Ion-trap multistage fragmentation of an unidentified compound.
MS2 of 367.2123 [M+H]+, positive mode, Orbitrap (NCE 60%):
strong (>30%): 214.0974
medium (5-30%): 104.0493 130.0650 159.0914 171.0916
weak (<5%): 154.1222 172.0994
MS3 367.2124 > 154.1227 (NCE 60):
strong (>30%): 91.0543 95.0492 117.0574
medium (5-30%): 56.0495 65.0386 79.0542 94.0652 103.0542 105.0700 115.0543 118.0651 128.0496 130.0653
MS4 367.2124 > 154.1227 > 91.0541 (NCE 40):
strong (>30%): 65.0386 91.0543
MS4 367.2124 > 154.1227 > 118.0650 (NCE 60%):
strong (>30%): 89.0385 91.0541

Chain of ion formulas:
C21H27N4O2+ -(C12H11N3O)-> C9H16NO+ -(C2H9NO)-> C7H7+
C21H27N4O2+ -(C12H11N3O)-> C9H16NO+ -(CH8O)-> C8H8N+
Question: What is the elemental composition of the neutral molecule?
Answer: C21H26N4O2
Question: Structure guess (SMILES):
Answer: COC1C2CC3CN(C(=O)NCc4cnc(C)n4-c4ccccc4)C1C3C2
